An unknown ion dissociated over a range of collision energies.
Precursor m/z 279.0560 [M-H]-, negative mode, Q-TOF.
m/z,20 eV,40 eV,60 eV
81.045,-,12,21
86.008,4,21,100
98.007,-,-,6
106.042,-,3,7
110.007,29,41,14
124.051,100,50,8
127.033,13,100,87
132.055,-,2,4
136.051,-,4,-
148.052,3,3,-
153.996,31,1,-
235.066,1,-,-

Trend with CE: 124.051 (C5H6N3O-) dominant early, 86.008 (C3H4NS-) dominant late.
FRAGMENTS: 153.996 C6H4NO2S-, 127.033 C5H7N2S-, 124.051 C5H6N3O-, 110.007 C5H4NS-, 86.008 C3H4NS-, 81.045 C4H5N2-
FORMULA: C11H12N4O3S
SMILES: Cc1cc(C(=O)NCCc2nc(C(=O)O)cs2)n[nH]1
